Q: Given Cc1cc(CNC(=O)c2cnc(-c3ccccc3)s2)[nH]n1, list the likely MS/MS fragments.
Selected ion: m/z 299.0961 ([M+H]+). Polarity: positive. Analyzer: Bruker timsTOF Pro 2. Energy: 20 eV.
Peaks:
**Minor [<5%]** 282.0706
**Moderate [5-30%]** 160.0220,162.0372
**Major [>30%]** 188.0171,205.0436,95.0606,299.0971
